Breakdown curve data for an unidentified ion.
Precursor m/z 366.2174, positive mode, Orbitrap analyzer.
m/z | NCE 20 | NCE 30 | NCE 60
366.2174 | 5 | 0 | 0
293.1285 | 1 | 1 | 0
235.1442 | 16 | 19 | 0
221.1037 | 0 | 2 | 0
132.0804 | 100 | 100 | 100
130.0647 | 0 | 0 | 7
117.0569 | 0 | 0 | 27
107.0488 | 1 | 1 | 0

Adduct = [M+H]+
Fragments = 235.1442 C13H19N2O2+; 132.0804 C9H10N+; 117.0569 C8H7N+
Formula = C22H27N3O2
Smiles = O=C(c1cc(C2CC2)[nH]c(=O)c1)N(CC(C)C)C1CCCc2cccnc21
